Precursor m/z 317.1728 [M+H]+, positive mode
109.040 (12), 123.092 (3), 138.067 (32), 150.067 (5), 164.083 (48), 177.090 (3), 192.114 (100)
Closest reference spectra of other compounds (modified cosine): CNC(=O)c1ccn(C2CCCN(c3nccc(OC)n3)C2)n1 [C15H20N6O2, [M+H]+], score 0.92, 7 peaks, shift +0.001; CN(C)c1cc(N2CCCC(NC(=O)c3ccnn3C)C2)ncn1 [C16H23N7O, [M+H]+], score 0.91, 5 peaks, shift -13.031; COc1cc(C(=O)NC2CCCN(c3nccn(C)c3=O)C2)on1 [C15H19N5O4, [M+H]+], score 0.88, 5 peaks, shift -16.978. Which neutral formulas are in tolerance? C15H20N6O2 (+2.4 ppm), C12H24ClF3N4 (+4.3 ppm), C17H29ClOS (+8.7 ppm), C14H27F3O2S (-9.1 ppm); 33 CHNOPSFCl formulas within 10 ppm. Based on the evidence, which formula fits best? C15H20N6O2. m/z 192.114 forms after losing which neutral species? C5H7N3O. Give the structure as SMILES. COc1ccnc(NC2CCCN(c3nccn(C)c3=O)C2)n1. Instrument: Bruker timsTOF Pro 2. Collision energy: 40 eV. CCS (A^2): 170.2.
